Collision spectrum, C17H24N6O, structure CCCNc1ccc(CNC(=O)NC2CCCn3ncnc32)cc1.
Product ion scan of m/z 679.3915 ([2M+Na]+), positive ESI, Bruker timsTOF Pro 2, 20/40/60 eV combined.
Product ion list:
m/z = 148.1137 | height = 34 | label = C10H14N+; m/z = 156.1391 | height = 58; m/z = 187.1212 | height = 21 | label = C10H16N2Na+; m/z = 204.0853 | height = 84 | label = C7H11N5NaO+; m/z = 351.1894 | height = 999 | label = C17H24N6NaO+
